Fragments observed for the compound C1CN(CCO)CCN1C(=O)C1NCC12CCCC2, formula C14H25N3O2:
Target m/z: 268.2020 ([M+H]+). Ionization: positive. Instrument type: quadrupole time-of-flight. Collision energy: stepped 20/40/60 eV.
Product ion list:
+++, > 30 %: [109.065	131.119	239.177	268.203]
++, 5–30 %: [77.039	79.054	81.070	88.076	93.070	95.086	110.097	113.108	129.102	157.098	250.193	251.176]
